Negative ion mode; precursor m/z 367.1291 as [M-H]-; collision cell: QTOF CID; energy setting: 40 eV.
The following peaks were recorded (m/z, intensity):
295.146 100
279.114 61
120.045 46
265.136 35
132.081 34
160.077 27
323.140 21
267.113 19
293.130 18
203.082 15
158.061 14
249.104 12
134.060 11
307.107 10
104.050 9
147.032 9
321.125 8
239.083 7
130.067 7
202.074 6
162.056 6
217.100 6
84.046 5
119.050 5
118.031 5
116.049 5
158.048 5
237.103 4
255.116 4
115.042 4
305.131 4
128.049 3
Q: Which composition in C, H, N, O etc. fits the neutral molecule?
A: C20H20N2O5
Q: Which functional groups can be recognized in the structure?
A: carboxylic acid; amide; lactam; methoxy; benzene ring
Q: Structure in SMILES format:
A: COc1ccc(CNC(=O)c2cccc(N3CCCC3=O)c2)cc1C(=O)O
